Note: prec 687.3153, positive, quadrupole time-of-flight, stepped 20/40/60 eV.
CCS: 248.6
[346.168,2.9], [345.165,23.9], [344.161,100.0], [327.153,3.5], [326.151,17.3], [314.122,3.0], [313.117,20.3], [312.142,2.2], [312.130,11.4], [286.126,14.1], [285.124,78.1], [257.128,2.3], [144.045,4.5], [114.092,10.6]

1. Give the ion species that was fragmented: [2M+H]+
2. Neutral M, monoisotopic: 343.1532
3. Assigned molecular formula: C18H21N3O4
4. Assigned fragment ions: 344.161 C18H22N3O4+, 313.117 C17H17N2O4+, 285.124 C16H17N2O3+
5. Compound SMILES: CNC(=O)C1(COC)CCCN1C(=O)c1cc(=O)c2ccccc2[nH]1
6. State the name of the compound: 2-(methoxymethyl)-N-methyl-1-(4-oxo-1,4-dihydroquinoline-2-carbonyl)pyrrolidine-2-carboxamide
